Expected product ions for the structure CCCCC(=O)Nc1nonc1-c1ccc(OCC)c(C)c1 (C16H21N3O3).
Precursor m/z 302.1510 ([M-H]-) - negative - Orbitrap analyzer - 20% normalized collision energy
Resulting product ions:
41.9980 ; intensité 100 CNO-
302.1511 ; intensité 48 C16H20N3O3-
141.0664 ; intensité 29
125.0715 ; intensité 16
